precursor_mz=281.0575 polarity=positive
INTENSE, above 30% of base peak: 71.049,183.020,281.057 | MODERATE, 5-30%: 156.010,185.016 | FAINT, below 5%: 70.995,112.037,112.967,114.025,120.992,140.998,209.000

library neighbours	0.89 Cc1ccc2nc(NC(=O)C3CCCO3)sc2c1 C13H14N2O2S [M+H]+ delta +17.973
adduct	[M+H]+
formula	C10H11F3N2O2S
smiles	Cc1nc(NC(=O)C2CCCO2)sc1C(F)(F)F
instrument	Bruker timsTOF Pro 2
collision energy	stepped 20/40/60 eV
ccs	155.5
